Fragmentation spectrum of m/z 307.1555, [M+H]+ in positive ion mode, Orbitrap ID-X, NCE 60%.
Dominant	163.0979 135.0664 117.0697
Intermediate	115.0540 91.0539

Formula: C18H18N4O
Smiles: CCn1c(NC(=O)C2Cc3ccccc3C2)nc2cccnc21
